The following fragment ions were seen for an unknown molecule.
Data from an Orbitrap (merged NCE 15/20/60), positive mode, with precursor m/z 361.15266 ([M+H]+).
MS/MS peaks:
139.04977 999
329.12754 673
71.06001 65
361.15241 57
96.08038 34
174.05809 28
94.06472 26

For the [M+H]+ case the neutral comes to 361.15266 - 1.0073 = 360.1454 Da.
Elemental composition C14H24N4O5S (-3.8 ppm, RDBE 5), picked from 45 formulas within 5 ppm.
Explaining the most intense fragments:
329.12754 C13H21N4O4S+, loss of methanol (CH4O)
139.04977 C6H7N2O2+, loss of C8H18N2O3S
96.08038 C6H10N+, loss of C8H15N3O5S
71.06001 C3H7N2+, loss of C11H18N2O5S
Annotation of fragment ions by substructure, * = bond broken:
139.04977 *C(=O)c1cn(C)nc1OC
Formula C14H24N4O5S - structure COc1nn(C)cc1C(=O)NCC1(OC)CCN(S(C)(=O)=O)CC1.
